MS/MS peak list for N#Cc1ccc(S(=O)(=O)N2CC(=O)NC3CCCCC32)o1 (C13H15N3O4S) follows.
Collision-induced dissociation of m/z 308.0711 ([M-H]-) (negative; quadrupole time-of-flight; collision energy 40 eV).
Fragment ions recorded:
strong (>30%): 92.0140 [C5H2NO-]
medium (5-30%): 65.0027 [C4HO-] 84.9757 [C3HOS-] 155.9767 [C5H2NO3S-] 281.0597 [C12H13N2O4S-]
weak (<5%): 106.0161 160.0753 162.0900 190.0837
